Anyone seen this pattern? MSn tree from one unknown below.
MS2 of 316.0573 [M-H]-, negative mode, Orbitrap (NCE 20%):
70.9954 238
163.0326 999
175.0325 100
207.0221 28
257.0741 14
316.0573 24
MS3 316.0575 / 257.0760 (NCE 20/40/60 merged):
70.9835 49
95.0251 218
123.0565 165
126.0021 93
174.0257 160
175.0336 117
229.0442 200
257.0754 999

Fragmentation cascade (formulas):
C15H14N3OS2-, minus CHNS gives C14H13N2OS-
Formula	C15H15N3OS2
Smiles	c1ccn(-c2nc(C)c(C(=O)NCCc3ccsc3)s2)c1
